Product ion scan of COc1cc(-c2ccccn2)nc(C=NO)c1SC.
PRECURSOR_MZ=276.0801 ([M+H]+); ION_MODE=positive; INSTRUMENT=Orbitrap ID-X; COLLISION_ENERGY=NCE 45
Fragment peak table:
tall [>30%]: 244.054
medium [5-30%]: 210.066; 217.043; 258.069; 216.035
short [<5%]: 243.046; 182.071; 276.080; 229.031; 212.082; 231.059; 242.038; 198.066; 215.051
